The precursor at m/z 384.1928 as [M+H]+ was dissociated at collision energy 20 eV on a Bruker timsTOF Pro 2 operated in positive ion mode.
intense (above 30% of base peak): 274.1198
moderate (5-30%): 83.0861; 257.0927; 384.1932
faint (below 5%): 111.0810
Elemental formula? C21H25N3O4. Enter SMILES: O=C(c1ccc2c(c1)C(=O)NC2=O)N1CCC(NC(=O)C2CCCCC2)CC1.
